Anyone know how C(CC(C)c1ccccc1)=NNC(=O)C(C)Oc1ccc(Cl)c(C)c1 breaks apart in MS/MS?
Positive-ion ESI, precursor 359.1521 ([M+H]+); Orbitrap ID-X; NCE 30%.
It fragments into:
mz,intensity,formula
59.060,7,C2H7N2+
85.076,7,C4H9N2+
99.055,2,C4H7N2O+
105.069,100,C8H9+
113.070,10,C5H9N2O+
131.085,32,C10H11+
146.096,4,C10H12N+
169.041,13,C9H10ClO+
189.138,3,C12H17N2+
217.133,2,C13H17N2O+
237.078,2,C12H14ClN2O+
